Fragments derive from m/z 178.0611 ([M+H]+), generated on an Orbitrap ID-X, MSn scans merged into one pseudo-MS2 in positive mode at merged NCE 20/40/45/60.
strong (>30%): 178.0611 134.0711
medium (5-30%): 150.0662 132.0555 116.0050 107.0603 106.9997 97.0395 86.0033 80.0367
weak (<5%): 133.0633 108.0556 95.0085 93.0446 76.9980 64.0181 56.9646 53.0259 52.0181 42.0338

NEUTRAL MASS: 177.0538
PRECURSOR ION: C8H8N3O2+
FRAGMENTS: 150.0662 C7H8N3O+; 134.0711 C7H8N3+; 132.0555 C7H6N3+
NEUTRAL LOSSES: CO (carbon monoxide) to 150.0662, CO2 (carbon dioxide) to 134.0711, CH2O2 (formic acid (or H2O + CO)) to 132.0555
FORMULA: C8H7N3O2
RDBE: 7
GROUPS: carboxylic acid, imidazole, pyrimidine
SMILES: Cc1nc2ncccn2c1C(=O)O
NAME: 2-methylimidazo[1,2-a]pyrimidine-3-carboxylic acid
